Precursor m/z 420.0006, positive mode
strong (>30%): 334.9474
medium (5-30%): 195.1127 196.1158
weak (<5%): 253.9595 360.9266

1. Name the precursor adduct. [M+H]+
2. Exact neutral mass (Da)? 418.9932
3. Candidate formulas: C15H15Cl2N3O3S2 (+0.3 ppm), C10H12ClF2N5O5S2 (-0.8 ppm), C19H3F6N3S (-4.4 ppm); 128 CHNOPSFCl formulas within 5 ppm
4. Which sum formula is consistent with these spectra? C15H15Cl2N3O3S2
5. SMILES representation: c1cncc(S(=O)(=O)NC(=O)NCCC)c1Sc1ccc(Cl)c(Cl)c1
6. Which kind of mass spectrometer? Orbitrap ID-X
7. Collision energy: NCE 30
